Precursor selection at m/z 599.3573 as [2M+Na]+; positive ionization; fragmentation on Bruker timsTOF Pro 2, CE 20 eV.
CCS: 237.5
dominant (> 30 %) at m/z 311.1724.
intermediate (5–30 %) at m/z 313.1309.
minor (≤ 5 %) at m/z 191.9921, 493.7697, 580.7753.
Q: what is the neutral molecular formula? C17H24N2O2. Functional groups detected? urea; benzene ring. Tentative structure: Cc1ccc(CNC(=O)NC2CC23CCOCC3)c(C)c1.
